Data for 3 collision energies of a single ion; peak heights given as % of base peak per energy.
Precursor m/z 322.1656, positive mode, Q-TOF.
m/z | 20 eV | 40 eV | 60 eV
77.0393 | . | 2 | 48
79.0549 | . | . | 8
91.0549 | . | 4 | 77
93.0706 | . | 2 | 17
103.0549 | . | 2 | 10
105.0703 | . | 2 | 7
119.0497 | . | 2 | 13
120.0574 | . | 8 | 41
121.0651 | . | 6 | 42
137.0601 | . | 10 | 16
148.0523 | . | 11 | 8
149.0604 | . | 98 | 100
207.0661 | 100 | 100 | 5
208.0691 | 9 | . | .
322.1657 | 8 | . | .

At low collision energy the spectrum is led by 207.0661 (C11H11O4+); at high energy, 149.0604 (C9H9O2+) takes over.
adduct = [M+H]+
fragments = 207.0661 C11H11O4+, 149.0604 C9H9O2+, 148.0523 C9H8O2+, 137.0601 C8H9O2+, 121.0651 C8H9O+, 120.0574 C8H8O+, 119.0497 C8H7O+, 103.0549 C8H7+
formula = C17H23NO5
smiles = Cc1cc(C(=O)N2CCOCCC2C)cc(C)c1OCC(=O)O
